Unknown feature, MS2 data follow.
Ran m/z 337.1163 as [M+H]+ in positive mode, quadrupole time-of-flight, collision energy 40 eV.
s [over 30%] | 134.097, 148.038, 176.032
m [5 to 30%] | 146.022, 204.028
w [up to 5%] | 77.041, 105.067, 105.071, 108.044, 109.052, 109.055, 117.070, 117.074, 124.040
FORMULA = C17H15F3N2O2
SMILES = O=C(Cn1cc(C(F)(F)F)ccc1=O)N1CCc2ccccc2C1
